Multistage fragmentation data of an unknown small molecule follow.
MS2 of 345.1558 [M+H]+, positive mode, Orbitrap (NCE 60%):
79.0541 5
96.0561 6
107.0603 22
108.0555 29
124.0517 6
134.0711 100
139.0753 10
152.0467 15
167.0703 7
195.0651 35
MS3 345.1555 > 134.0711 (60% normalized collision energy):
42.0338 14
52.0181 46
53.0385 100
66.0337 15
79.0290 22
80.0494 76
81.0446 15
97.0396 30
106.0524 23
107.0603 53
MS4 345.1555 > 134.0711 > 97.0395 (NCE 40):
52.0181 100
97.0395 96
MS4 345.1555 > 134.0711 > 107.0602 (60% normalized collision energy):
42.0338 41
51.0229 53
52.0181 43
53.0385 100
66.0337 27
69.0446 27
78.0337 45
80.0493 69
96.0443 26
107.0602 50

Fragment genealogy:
C17H21N4O4+ -(C10H13NO4)-> C7H8N3+ -(CHN)-> C6H7N2+
FORMULA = C17H20N4O4
SMILES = COc1cc(C(=O)NC2CN(c3cnccn3)C2)cc(OC)c1OC
